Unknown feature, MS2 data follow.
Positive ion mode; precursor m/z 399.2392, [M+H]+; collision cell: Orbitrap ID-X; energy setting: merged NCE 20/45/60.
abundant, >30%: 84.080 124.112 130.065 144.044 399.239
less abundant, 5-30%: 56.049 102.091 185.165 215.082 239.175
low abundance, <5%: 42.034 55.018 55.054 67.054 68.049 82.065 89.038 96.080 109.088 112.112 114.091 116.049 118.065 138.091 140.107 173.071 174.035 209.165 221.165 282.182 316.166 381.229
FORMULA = C22H30N4O3
SMILES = CC1(O)CCN(C2CCN(C(=O)CCNC(=O)c3cc4ccccc4[nH]3)CC2)C1
